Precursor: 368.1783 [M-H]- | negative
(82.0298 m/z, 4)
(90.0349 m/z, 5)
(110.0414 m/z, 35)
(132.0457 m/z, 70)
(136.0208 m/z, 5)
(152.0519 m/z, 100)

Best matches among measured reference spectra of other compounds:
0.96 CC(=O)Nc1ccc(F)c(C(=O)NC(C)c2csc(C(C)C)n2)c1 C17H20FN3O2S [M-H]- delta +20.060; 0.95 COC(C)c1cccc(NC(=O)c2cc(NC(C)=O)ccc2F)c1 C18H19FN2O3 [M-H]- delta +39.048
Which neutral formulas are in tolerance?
C21H24FN3O2 (+0.9 ppm), C13H29ClFN7S (-5.9 ppm), C16H30F2NO4P (-6.7 ppm); 51 CHNOPSFCl formulas within 10 ppm
Formula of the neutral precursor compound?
C21H24FN3O2
What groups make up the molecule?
amide; aniline nitrogen; benzene ring; aryl fluoride
Candidate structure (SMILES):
N1(c2ccccc2NC(=O)c2cc(NC(C)=O)ccc2F)CCCCCC1
Instrument:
Bruker timsTOF Pro 2
Which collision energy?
40 eV
Collision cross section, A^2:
187.1
